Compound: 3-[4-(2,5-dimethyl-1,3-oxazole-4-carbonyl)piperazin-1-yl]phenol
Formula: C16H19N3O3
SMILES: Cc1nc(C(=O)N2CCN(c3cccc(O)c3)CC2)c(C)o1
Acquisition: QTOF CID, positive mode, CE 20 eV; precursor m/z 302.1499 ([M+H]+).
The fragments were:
124.0402	32
162.0923	4
167.0826	57
177.1031	4
193.0980	10
259.1084	31
284.1403	3
302.1502	100
Collision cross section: 176.4
